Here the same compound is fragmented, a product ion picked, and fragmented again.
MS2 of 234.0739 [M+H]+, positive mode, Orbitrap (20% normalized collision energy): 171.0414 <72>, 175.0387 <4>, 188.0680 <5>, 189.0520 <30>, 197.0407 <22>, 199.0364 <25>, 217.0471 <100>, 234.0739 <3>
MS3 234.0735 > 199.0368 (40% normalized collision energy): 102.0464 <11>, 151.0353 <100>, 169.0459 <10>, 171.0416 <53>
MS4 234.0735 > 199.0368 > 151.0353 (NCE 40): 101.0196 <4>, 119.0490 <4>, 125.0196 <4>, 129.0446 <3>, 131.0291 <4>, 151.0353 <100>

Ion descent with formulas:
C10H11F3NO2+ -(H5NO)-> C10H6F3O+ -(CHFO)-> C9H5F2+
Candidate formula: C10H10F3NO2. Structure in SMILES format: CC(N)(C(=O)O)c1cccc(C(F)(F)F)c1. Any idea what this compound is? 2-amino-2-[3-(trifluoromethyl)phenyl]propanoic acid.
